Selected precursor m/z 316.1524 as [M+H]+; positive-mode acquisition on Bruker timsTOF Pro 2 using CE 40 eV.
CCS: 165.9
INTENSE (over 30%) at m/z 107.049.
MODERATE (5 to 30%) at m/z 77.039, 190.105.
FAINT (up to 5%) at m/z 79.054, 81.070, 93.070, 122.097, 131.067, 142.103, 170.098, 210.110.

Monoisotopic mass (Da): 315.1446. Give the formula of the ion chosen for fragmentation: C16H21F3NO2+. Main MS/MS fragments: 210.110 C9H15F3NO+, 190.105 C9H14F2NO+, 107.049 C7H7O+, 77.039 C6H5+. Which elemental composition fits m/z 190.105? C9H14F2NO+. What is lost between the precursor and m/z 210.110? C7H6O. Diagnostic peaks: 107.049 = hydroxybenzyl, 77.039 = phenyl. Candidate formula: C16H20F3NO2. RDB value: 6. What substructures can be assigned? amide, phenol, benzene ring, trifluoromethyl. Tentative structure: CN(Cc1ccc(O)cc1)C(=O)C1CCCCC1C(F)(F)F. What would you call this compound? N-[(4-hydroxyphenyl)methyl]-N-methyl-2-(trifluoromethyl)cyclohexane-1-carboxamide.
